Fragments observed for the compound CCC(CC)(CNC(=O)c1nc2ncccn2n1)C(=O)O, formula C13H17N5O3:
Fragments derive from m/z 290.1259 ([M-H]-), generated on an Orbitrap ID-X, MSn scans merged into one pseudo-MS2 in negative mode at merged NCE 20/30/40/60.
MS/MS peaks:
mz,intensity,formula
119.0364,100,C5H3N4-
66.0097,98,
41.9983,59,CNO-
290.1261,35,C13H16N5O3-
162.0416,15,C6H4N5O-
41.0144,8,
67.0301,7,
92.0255,6,
77.0145,2,
65.0144,2,
68.0254,2,
